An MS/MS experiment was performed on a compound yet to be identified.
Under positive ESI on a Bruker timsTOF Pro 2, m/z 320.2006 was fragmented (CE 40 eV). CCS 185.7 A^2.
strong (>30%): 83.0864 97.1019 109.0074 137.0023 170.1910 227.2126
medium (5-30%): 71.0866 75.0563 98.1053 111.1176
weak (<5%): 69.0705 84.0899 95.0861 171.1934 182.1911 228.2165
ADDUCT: [M+H]+
FORMULA: C14H29N3O3S
SMILES: CCC(C)(C)C1CCC(NC(=O)CNS(=O)(=O)NC)CC1
